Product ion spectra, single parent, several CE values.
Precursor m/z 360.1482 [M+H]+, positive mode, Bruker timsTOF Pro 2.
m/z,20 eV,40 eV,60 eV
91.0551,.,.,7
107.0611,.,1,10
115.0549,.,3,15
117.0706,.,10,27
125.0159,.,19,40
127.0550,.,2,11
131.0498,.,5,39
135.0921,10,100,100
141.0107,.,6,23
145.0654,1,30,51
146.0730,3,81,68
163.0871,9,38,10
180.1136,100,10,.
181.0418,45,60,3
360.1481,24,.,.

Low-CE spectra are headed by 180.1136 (C9H14N3O+); high-CE spectra are headed by 135.0921 (C8H11N2+).
1. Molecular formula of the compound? C19H22ClN3O2
2. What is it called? N-(9-chloro-2,3,4,5-tetrahydro-1-benzoxepin-5-yl)-2-(4,5,6,7-tetrahydro-1H-indazol-3-yl)acetamide
3. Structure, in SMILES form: O=C(Cc1n[nH]c2c1CCCC2)NC1CCCOc2c(Cl)cccc21
